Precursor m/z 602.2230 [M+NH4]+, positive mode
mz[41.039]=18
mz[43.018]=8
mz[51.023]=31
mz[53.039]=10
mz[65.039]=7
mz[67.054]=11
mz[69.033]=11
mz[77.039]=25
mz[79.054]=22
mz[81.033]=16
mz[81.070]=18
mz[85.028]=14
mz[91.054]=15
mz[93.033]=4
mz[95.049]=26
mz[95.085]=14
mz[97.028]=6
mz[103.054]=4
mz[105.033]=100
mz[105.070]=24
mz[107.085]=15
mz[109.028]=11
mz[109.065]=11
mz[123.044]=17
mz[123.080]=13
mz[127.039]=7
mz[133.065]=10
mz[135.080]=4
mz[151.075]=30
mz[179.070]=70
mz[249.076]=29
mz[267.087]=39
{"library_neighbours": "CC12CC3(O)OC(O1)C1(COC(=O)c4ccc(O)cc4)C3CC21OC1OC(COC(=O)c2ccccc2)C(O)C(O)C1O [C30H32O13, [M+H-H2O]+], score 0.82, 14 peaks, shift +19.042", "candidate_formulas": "C30H32O12 (-0.3 ppm), C23H41Cl2F2O8P (+1.3 ppm), C20H38ClN8O4PS2 (+1.4 ppm), C19H39F2N4O8PS2 (-4.0 ppm); 372 CHNOPSFCl formulas within 5 ppm", "formula": "C30H32O12", "fragments": "267.087 C13H15O6+, 179.070 C10H11O3+, 151.075 C9H11O2+, 105.033 C7H5O+, 51.023 C4H3+", "diagnostic_ions": "105.033 = benzoyl, 77.039 = phenyl", "class": "Prenol lipids / Terpene glycosides", "smiles": "CC12CC3(O)OC(O1)C1(COC(=O)c4ccccc4)C3CC21OC1OC(COC(=O)c2ccccc2)C(O)C(O)C1O", "name": "Benzoylpaeoniflorin", "instrument": "Orbitrap ID-X, MSn scans merged into one pseudo-MS2", "collision_energy": "merged NCE 15/20/40/60"}
